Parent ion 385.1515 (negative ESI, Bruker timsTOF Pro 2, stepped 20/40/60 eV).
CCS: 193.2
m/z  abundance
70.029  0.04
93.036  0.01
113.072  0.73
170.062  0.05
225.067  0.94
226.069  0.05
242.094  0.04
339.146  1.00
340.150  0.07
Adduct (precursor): [M+HCOO]-. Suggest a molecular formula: C18H20N4O3. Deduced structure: NC(=O)C1CCN(C(=O)NCc2ccnc(Oc3ccccc3)c2)C1.
